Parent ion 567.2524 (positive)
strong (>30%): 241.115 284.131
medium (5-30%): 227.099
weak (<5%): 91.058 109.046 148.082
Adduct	[2M+H]+
Formula	C15H14FN5
Fragments	284.131 C15H15FN5+
Rdbe	11
Smiles	Cn1nnnc1-c1cccc(NCc2cccc(F)c2)c1
Instrument	Bruker timsTOF Pro 2
Collision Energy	40 eV
Ccs	224.2
